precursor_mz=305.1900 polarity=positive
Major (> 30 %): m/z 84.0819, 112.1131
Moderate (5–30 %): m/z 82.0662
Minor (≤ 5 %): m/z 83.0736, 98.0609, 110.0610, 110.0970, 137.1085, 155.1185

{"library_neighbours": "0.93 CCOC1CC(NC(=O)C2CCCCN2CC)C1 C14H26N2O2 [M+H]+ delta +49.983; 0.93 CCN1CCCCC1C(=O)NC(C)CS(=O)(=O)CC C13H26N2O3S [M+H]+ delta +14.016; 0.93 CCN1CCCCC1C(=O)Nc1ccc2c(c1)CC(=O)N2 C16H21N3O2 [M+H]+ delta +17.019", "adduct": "[M+H]+", "neutral_mass": "304.1821", "formula": "C14H28N2O3S", "fragments": "155.1185 C8H15N2O+; 112.1131 C7H14N+; 84.0819 C5H10N+; 82.0662 C5H8N+", "smiles": "CCN1CCCCC1C(=O)NCCS(=O)(=O)C(C)(C)C", "instrument": "Bruker timsTOF Pro 2", "collision_energy": "60 eV", "ccs": "171.0"}
